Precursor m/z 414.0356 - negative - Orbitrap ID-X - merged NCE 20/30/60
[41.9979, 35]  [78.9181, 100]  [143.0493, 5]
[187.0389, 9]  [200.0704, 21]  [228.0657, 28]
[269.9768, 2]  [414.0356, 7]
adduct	[M-H]-
formula	C20H18BrNO4
smiles	COc1ccc(Br)c(C(=O)NCC(O)c2ccc(-c3ccco3)cc2)c1
